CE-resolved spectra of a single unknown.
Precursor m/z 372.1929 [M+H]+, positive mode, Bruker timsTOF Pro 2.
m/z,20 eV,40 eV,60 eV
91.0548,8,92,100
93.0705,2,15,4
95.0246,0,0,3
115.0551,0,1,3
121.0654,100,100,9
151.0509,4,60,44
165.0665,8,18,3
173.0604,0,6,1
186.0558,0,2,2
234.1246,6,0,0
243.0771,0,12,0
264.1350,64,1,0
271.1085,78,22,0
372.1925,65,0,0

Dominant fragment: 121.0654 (C8H9O+) at low energy, 91.0548 (C7H7+) at high energy.
fragments	271.1085 C15H15N2O3+, 264.1350 C13H18N3O3+, 165.0665 C8H9N2O2+, 151.0509 C7H7N2O2+, 121.0654 C8H9O+, 93.0705 C7H9+, 91.0548 C7H7+
formula	C20H25N3O4
name	4-[(2-methoxyphenyl)methoxy]-1-{5H,6H,7H-pyrazolo[3,2-b][1,3]oxazine-2-carbonyl}piperidine
smiles	COc1ccccc1COC1CCN(C(=O)c2cc3n(n2)CCCO3)CC1
